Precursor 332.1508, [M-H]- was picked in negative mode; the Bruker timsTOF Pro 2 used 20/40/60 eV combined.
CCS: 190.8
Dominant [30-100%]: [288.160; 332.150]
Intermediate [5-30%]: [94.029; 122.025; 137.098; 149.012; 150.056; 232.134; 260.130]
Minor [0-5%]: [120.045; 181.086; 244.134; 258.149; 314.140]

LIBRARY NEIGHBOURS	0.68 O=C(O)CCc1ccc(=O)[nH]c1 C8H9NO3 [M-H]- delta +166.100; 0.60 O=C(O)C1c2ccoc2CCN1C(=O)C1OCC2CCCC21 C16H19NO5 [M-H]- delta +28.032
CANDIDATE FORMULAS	C19H27NS2 (-1.2 ppm), C18H23NO5 (+1.4 ppm), C16H25F2NO2S (+2.0 ppm), C19H19N5O (-2.7 ppm); 37 CHNOPSFCl formulas within 10 ppm
FORMULA	C18H23NO5
FRAGMENTS	288.160 C17H22NO3-; 150.056 C8H8NO2-; 137.098 C9H13O-; 122.025 C6H4NO2-; 94.029 C5H4NO-
SMILES	C1COc2c(NC(=O)CC3(CC(=O)O)CCCCC3)cccc2O1
NAME	2-(1-{[(2,3-dihydro-1,4-benzodioxin-5-yl)carbamoyl]methyl}cyclohexyl)acetic acid
